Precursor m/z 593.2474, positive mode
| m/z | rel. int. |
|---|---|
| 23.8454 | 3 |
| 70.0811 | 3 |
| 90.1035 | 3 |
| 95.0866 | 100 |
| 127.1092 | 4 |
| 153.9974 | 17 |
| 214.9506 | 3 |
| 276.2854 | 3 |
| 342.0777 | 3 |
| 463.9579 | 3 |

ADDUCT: [2M+H]+
NEUTRAL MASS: 296.1195
FORMULA: C14H20N2O3S
SMILES: COC1(C)CC(NC(=O)c2cc(C(N)=O)cs2)C1(C)C
INSTRUMENT: Bruker timsTOF Pro 2
COLLISION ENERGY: 60 eV
CCS: 246.3
